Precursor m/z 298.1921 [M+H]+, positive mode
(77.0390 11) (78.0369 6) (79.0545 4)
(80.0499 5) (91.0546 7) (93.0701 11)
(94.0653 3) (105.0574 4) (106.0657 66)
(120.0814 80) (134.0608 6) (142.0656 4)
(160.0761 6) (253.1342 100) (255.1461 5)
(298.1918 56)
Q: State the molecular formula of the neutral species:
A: C18H23N3O
Q: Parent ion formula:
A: C18H24N3O+
Q: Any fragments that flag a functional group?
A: 91.0546 = benzyl/tropylium; 77.0390 = phenyl
Q: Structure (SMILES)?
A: Cc1ccc(CN(C)C)cc1NC(=O)CCc1ccncc1
Q: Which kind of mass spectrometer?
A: Bruker timsTOF Pro 2
Q: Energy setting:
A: stepped 20/40/60 eV
Q: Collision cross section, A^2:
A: 165.1
